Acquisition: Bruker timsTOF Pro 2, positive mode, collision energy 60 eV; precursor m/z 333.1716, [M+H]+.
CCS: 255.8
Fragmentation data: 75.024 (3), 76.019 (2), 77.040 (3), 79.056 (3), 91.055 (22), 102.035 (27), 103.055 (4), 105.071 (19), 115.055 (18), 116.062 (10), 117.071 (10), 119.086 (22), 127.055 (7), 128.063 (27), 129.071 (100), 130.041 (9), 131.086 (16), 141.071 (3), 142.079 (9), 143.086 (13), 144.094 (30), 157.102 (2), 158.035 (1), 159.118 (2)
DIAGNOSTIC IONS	91.055 = benzyl/tropylium
FORMULA	C20H20N4O
GROUPS	amide; benzene ring; pyrrolidine
SMILES	n1nc2ccccc2nc1C(=O)N1CCCC1c1cccc(C)c1C
NAME	3-[2-(2,3-dimethylphenyl)pyrrolidine-1-carbonyl]-1,2,4-benzotriazine
